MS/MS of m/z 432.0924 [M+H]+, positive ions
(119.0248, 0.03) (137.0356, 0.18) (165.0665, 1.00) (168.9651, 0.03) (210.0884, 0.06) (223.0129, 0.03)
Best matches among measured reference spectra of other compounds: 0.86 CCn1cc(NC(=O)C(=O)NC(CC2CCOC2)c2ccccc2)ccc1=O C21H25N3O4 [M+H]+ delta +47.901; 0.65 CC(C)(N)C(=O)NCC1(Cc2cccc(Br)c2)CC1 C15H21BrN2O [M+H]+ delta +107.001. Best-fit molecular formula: C20H22BrN3O3. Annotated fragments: 210.0884 C9H12N3O3+; 165.0665 C8H9N2O2+; 137.0356 C6H5N2O2+; 119.0248 C6H3N2O+. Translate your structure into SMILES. CCn1cc(NC(=O)C(=O)NC2(c3ccc(Br)cc3)CCCC2)ccc1=O. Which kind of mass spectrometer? Bruker timsTOF Pro 2. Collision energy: 40 eV. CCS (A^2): 209.6.
